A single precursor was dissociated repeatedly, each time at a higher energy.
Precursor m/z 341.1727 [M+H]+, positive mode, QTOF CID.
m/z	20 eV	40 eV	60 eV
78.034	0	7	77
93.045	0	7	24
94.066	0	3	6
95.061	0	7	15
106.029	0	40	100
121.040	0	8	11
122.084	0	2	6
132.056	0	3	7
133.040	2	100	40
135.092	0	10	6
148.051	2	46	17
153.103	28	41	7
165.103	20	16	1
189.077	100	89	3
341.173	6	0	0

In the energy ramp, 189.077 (C9H9N4O+) starts as the base peak and 106.029 (C6H4NO+) ends as it.
Fragments	189.077 C9H9N4O+; 165.103 C9H13N2O+; 153.103 C8H13N2O+; 148.051 C7H6N3O+; 135.092 C8H11N2+; 133.040 C7H5N2O+; 121.040 C6H5N2O+; 106.029 C6H4NO+
Formula	C17H20N6O2
Smiles	Cc1noc(-c2cccnc2NCC2CCOC2c2cnn(C)c2)n1
